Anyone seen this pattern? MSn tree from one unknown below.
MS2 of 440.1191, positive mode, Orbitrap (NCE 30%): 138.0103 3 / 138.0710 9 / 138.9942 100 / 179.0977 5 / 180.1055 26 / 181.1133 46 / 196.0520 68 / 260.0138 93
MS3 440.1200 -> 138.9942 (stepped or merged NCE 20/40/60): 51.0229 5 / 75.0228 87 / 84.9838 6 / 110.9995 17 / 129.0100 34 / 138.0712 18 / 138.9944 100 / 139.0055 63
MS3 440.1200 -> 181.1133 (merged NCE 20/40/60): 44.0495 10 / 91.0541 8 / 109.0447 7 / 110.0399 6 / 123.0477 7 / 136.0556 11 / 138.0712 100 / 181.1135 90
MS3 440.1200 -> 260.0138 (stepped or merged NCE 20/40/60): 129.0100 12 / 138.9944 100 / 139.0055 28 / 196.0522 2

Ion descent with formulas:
C20H24ClFN3O3S+ -(C13H20FN3O2S)-> C7H4ClO+
C20H24ClFN3O3S+ -(C10H10ClNO3S)-> C10H14FN2+
{"adduct": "[M+H]+", "formula": "C20H23ClFN3O3S", "smiles": "O=C(NCCCS(=O)(=O)N1CCN(c2ccc(F)cc2)CC1)c1ccc(Cl)cc1"}
